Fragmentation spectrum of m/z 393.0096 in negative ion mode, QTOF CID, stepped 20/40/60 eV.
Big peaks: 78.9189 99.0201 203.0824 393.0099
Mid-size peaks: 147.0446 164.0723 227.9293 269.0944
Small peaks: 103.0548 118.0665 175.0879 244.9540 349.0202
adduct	[M-H]-
formula	C16H15BrN2O5
smiles	C(=O)(O)C(Cc1ccccc1)NC(=O)CNC(=O)c1ccc(Br)o1
name	2-{2-[(5-bromofuran-2-yl)formamido]acetamido}-3-phenylpropanoic acid
